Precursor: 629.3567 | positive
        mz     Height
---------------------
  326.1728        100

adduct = [2M+Na]+
formula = C18H25NO3
rdbe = 7
instrument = Bruker timsTOF Pro 2
collision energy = stepped 20/40/60 eV
ccs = 251.2
